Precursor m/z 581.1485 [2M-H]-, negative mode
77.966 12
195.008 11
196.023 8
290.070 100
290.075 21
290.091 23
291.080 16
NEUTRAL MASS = 291.0790
FORMULA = C12H13N5O2S
PRECURSOR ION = C24H25N10O4S2-
FRAGMENTS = 77.966 NO2S-
SMILES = Cn1cc(CNc2ccc(S(N)(=O)=O)cc2C#N)cn1
INSTRUMENT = Bruker timsTOF Pro 2
COLLISION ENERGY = 20/40/60 eV combined
CCS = 223.4
